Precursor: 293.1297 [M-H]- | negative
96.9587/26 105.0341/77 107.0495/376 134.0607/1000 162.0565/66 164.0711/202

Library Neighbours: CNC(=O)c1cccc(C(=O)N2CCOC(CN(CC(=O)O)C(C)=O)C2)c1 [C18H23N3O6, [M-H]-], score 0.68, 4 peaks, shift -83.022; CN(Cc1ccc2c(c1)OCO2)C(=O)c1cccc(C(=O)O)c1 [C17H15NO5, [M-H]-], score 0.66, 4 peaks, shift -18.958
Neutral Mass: 294.1368
Formula: C18H18N2O2
Precursor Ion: C18H17N2O2-
Fragments: 164.0711 C9H10NO2-; 162.0565 C9H8NO2-; 134.0607 C8H8NO-; 107.0495 C7H7O-; 105.0341 C7H5O-
Smiles: CN(Cc1cccc2[nH]ccc12)C(=O)c1cccc(CO)c1
Instrument: Bruker timsTOF Pro 2
Collision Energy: 40 eV
Ccs: 184.9
